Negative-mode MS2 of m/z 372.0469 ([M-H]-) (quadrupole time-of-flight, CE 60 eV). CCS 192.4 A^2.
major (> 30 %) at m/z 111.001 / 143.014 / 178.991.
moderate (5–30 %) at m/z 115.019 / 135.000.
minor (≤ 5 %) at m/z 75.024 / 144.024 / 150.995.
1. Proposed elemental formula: C19H16ClNO3S
2. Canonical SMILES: CSCc1cccc(NC(=O)c2cc(=O)c3cc(Cl)ccc3o2)c1C
3. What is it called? 6-chloro-N-{2-methyl-3-[(methylsulfanyl)methyl]phenyl}-4-oxo-4H-chromene-2-carboxamide
